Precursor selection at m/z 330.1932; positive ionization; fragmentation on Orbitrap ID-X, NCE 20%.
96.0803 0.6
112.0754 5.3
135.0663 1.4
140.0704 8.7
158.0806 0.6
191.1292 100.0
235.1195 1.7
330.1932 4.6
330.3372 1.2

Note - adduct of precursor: [M+H]+
Suggest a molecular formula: C17H23N5O2
Fragment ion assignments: 191.1292 C10H15N4+, 112.0754 C6H10NO+
Candidate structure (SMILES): CNC(=O)C1(c2nc(-c3ccc(NC(C)(C)C)cn3)no2)CCC1
